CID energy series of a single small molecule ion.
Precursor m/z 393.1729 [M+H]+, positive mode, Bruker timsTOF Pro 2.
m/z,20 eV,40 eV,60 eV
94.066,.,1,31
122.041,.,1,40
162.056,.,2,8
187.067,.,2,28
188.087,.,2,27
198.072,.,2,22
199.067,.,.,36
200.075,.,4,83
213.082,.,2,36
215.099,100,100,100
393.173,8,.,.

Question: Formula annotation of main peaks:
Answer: 215.099 C13H12FN2+, 213.082 C13H10FN2+, 200.075 C12H9FN2+, 199.067 C12H8FN2+, 198.072 C13H9FN+, 188.087 C12H11FN+, 187.067 C11H8FN2+
Question: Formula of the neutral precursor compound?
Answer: C22H21FN4O2
Question: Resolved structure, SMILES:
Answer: CC(=O)Nc1cccc(C(=O)NC2CCCc3c2cnn3-c2ccccc2F)c1
